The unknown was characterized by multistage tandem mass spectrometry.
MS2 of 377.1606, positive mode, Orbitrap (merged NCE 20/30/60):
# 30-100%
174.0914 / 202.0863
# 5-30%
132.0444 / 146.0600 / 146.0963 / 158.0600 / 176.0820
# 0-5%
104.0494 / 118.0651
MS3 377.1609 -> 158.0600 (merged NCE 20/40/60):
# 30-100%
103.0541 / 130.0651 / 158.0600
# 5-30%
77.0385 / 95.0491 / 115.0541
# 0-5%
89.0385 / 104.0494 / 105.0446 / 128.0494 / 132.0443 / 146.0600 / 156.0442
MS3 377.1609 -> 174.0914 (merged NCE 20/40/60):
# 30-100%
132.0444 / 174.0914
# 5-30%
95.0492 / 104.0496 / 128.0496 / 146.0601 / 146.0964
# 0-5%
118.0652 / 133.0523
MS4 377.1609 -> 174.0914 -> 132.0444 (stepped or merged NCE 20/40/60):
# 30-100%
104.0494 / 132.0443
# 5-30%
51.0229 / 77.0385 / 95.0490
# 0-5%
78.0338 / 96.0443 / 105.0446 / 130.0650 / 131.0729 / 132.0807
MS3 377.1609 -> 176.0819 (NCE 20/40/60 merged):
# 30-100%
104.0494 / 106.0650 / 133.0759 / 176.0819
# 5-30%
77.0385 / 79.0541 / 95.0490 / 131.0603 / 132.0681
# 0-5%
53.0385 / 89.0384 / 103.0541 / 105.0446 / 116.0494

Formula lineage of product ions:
C21H21N4O3+ -(C11H13N3O2)-> C10H8NO+
C21H21N4O3+ -(C10H9N3O2)-> C11H12NO+ -(C3H6)-> C8H6NO+
C21H21N4O3+ -(C12H11NO2)-> C9H10N3O+
{"adduct": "[M+H]+", "formula": "C21H20N4O3", "smiles": "O=C(CCC1Cc2ccccc2NC1=O)Nc1c(-c2ccccc2)[nH][nH]c1=O"}
